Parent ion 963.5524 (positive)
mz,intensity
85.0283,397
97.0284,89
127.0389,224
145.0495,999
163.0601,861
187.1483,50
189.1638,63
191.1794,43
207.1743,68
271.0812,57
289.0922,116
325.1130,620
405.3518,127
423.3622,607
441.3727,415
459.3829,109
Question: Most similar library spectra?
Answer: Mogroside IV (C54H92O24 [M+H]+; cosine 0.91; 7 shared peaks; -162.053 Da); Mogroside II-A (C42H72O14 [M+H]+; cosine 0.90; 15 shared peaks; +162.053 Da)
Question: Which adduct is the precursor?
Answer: [M+H]+
Question: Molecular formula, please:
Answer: C48H82O19
Question: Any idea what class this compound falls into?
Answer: Lipids and lipid-like molecules > Steroids and steroid derivatives
Question: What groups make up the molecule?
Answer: alcohol; glycoside; steroid-type tetracycle
Question: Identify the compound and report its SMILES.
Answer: C1(O)C(OCC2OC(OC(CCC(C)C3CCC4(C)C5CC=C6C(CCC(O)C6(C)C)C5(C)C(O)CC34C)C(C)(C)O)C(OC3OC(CO)C(O)C(O)C3O)C(O)C2O)OC(CO)C(O)C1O
Question: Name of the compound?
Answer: Mogroside III A1
Question: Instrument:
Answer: Orbitrap ID-X
Question: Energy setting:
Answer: NCE 20
